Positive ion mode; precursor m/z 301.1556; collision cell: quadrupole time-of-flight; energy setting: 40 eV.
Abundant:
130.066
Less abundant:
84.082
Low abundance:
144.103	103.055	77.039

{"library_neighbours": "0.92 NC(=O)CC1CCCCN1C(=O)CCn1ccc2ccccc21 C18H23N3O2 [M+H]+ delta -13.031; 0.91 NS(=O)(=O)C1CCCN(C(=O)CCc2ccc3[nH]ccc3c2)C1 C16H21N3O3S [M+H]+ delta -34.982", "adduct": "[M+H]+", "candidate_formulas": "C10H26ClN4O2P (+0.4 ppm), C10H20N8OS (+0.8 ppm), C17H20N2O3 (+3.1 ppm); 32 CHNOPSFCl formulas within 10 ppm", "formula": "C17H20N2O3", "precursor_ion": "C17H21N2O3+", "fragments": "144.103 C7H14NO2+; 130.066 C9H8N+; 84.082 C5H10N+", "rdbe": "9", "groups": "ester; amide; methoxy; benzene ring; indole", "smiles": "COC(=O)C(C)N(C(=O)Cc1c[nH]c2ccccc12)C1CC1"}
